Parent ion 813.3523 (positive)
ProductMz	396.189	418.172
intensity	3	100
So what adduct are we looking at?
[2M+Na]+
Which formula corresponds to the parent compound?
C20H24F3N3O2
Instrument:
Bruker timsTOF Pro 2
Which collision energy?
stepped 20/40/60 eV
Collision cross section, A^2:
267.6
